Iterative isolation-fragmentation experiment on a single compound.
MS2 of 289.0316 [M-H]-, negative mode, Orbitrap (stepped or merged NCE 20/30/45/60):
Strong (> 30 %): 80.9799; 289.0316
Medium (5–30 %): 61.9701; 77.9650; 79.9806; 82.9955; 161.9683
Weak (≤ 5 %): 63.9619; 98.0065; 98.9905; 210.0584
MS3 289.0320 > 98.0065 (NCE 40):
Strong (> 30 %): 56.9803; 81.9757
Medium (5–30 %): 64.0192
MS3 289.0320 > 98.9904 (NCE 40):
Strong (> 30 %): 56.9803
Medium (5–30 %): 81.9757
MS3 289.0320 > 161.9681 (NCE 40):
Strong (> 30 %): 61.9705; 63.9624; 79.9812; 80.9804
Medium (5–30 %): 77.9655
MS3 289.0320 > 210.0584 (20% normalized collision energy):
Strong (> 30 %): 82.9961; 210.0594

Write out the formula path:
C10H13N2O4S2- -(C6H9NO4S)-> C4H4NS-
C10H13N2O4S2- -(C6H9NO2)-> C4H4NO2S2-
C10H13N2O4S2- -(HNO2S)-> C10H12NO2S-
- Provide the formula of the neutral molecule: C10H14N2O4S2
- Structure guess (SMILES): CC1(NC(=O)c2csc(S(N)(=O)=O)c2)CCOC1
